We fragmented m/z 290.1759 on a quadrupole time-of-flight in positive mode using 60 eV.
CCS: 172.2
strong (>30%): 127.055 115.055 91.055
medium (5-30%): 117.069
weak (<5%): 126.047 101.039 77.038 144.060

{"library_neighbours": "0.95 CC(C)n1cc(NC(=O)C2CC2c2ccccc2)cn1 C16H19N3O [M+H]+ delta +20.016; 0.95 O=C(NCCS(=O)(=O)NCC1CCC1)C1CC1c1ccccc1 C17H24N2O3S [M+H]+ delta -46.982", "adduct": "[M+H]+", "formula": "C17H23NO3", "precursor_ion": "C17H24NO3+", "fragments": "127.055 C10H7+; 126.047 C10H6+; 117.069 C9H9+; 115.055 C9H7+; 101.039 C8H5+; 91.055 C7H7+; 77.038 C6H5+", "smiles": "O=C(NCC(O)COCC1CC1)C1CC1c1ccccc1"}
